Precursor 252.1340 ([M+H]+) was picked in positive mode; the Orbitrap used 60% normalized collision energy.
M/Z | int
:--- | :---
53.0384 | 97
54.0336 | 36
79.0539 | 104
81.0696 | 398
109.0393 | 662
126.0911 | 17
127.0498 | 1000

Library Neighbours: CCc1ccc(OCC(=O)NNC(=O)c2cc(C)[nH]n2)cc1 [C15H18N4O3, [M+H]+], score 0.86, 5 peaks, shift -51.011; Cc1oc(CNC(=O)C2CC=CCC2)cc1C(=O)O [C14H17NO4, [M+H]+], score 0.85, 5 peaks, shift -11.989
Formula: C12H17N3O3
Precursor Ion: C12H18N3O3+
Groups: carboxylic acid; amide; pyrazole
Smiles: Cc1cc(C(=O)NC2CCC(C(=O)O)CC2)n[nH]1
